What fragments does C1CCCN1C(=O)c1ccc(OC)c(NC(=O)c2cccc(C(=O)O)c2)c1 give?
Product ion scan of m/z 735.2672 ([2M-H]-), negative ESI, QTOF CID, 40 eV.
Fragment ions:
367.1294 100
323.1393 11
291.1137 5
321.1247 2
Ion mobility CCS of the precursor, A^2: 266.1
